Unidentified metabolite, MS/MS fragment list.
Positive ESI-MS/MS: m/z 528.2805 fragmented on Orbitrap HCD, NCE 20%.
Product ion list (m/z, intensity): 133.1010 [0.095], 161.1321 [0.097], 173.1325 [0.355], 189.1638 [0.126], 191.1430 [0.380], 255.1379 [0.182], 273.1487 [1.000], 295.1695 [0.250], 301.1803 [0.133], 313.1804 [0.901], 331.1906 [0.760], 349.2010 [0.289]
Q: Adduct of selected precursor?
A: [M+NH4]+
Q: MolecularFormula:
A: C26H38O10
Q: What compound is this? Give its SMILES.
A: C=C1CCC2C(C)(CO)C(OC3OC(CO)C(O)C(O)C3O)CCC2(C)C1C(=O)CC1=CCOC1=O
